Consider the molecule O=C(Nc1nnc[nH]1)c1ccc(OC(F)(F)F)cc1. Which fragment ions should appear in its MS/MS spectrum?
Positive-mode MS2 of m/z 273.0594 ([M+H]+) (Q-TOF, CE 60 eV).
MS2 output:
dominant (>30%) | 95.0298, 75.0232 [C6H3+]
intermediate (5-30%) | 74.0153, 189.0204, 161.0211 [C7H4F3O+], 68.9950 [CF3+], 92.0263
minor (<5%) | 187.0240, 123.0366
Ion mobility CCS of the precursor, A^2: 159.7
